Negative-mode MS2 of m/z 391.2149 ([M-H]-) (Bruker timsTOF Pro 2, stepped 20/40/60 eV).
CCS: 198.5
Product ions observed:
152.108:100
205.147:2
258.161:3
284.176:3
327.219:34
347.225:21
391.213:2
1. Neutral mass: 392.2224
2. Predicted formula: C20H29FN4O3
3. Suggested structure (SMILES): CN(CC1CC(F)CN1Cc1cnn(C)c1)C(=O)C1(C(=O)O)CC2CCC1C2
